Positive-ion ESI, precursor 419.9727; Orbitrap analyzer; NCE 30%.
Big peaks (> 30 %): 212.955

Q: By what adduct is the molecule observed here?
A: [M+H-H2O]+
Q: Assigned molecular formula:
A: C18H16BrNO3S2
Q: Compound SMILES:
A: c1cc(C(O)(CNC(=O)c2cc(OC)ccc2Br)c2cccs2)cs1
